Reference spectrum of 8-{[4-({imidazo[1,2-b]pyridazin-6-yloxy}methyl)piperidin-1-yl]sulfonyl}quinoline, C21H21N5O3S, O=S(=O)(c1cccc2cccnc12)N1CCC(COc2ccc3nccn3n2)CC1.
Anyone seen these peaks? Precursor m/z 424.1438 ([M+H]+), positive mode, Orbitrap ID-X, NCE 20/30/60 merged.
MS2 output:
strong (>30%): 128.049 289.101
medium (5-30%): 146.060 192.011 210.022 327.055 424.144
weak (<5%): 98.096 136.050
